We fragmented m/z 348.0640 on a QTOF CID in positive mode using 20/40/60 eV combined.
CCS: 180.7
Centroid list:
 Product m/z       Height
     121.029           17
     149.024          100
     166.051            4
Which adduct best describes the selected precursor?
[M+H]+
Determine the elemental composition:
C17H14ClNO5
Q: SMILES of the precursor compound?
O=C(O)CC(NC(=O)c1ccc2c(c1)OCO2)c1cccc(Cl)c1
